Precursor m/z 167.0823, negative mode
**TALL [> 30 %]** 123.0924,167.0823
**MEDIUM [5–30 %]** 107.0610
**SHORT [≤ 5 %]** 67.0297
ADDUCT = [M-H]-
CANDIDATE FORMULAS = C8H12N2O2 (-1.8 ppm)
FORMULA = C8H12N2O2
FRAGMENTS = 123.0924 C7H11N2-, 107.0610 C6H7N2-
SMILES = CC(C)(C)c1[nH]cnc1C(=O)O
INSTRUMENT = Orbitrap ID-X
COLLISION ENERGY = merged NCE 20/30/60
